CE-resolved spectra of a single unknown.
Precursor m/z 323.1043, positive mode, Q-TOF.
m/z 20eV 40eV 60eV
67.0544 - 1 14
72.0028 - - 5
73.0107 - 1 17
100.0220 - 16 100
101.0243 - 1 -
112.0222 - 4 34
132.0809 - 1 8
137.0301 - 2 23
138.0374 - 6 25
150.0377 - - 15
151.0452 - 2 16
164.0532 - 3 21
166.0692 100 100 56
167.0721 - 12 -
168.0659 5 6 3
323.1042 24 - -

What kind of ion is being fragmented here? [M+H]+. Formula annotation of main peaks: 164.0532 C9H10NS+, 151.0452 C8H9NS+, 150.0377 C8H8NS+, 138.0374 C7H8NS+, 100.0220 C4H6NS+, 67.0544 C5H7+. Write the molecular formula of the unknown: C13H17F3N2O2S. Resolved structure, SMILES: Cc1csc(C2(NC(=O)COCC(F)(F)F)CCCC2)n1.
